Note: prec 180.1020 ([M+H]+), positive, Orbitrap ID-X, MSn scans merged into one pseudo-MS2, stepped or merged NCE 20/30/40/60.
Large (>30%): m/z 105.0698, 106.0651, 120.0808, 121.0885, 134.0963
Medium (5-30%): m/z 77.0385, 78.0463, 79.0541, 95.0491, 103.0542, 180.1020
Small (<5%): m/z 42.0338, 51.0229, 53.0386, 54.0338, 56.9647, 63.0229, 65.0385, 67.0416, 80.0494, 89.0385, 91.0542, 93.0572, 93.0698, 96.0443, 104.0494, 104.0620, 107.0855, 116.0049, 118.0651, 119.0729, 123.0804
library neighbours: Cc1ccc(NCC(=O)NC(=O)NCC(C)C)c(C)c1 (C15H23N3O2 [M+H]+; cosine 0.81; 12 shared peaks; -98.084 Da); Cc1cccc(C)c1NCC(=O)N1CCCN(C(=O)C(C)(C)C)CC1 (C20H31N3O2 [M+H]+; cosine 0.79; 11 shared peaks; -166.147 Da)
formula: C10H13NO2
fragments: 134.0963 C9H12N+; 121.0885 C8H11N+; 120.0808 C8H10N+; 106.0651 C7H8N+; 105.0698 C8H9+; 103.0542 C8H7+; 77.0385 C6H5+
groups: carboxylic acid; aniline nitrogen; benzene ring
smiles: Cc1cccc(C)c1NCC(=O)O
